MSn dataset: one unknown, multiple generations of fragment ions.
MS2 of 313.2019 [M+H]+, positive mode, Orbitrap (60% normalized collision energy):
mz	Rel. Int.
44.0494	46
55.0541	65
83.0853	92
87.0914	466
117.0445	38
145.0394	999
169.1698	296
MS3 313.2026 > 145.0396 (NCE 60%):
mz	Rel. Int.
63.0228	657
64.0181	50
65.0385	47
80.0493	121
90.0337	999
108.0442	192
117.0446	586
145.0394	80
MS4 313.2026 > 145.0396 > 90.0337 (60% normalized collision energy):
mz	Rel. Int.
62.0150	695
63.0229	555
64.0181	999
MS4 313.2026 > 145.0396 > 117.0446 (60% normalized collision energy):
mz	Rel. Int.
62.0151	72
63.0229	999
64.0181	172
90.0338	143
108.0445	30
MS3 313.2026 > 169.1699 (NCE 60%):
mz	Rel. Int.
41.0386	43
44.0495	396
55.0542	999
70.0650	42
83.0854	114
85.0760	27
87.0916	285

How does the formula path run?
C18H25N4O+ -(C10H20N2)-> C8H5N2O+ -(C2HNO)-> C6H4N+
C18H25N4O+ -(C10H20N2)-> C8H5N2O+ -(CO)-> C7H5N2+
C18H25N4O+ -(C8H4N2O)-> C10H21N2+
- What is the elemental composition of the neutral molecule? C18H24N4O
- Which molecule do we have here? 1-CYCLOHEXYL-4-{1H-PYRROLO[2,3-B]PYRIDINE-3-CARBONYL}PIPERAZINE
- What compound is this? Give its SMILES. c1cnc2[nH]cc(C(=O)N3CCN(C4CCCCC4)CC3)c2c1
